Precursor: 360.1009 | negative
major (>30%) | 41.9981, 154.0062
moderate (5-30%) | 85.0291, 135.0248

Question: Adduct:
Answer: [M-H]-
Question: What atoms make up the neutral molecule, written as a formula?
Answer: C19H20ClNO4
Question: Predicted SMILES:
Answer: CC(C)(Oc1ccc(CCNC(=O)c2ccc(Cl)cc2)cc1)C(=O)O
Question: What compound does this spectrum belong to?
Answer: bezafibrate
Question: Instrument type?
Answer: Orbitrap ID-X
Question: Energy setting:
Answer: NCE 60%
